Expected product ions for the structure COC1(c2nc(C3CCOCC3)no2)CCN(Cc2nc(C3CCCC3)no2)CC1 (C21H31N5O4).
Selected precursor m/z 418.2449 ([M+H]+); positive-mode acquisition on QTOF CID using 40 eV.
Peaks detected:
280.166 <1000> = C14H22N3O3+,
126.091 <198> = C7H12NO+,
248.139 <164> = C13H18N3O2+,
110.060 <96> = C6H8NO+,
196.108 <89> = C9H14N3O2+,
250.155 <82> = C13H20N3O2+,
139.087 <78> = C7H11N2O+,
83.049 <65> = C5H7O+,
122.060 <52> = C7H8NO+,
98.060 <51>,
123.057 <49> = C6H7N2O+,
85.065 <41> = C5H9O+
Ion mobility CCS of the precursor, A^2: 211.8
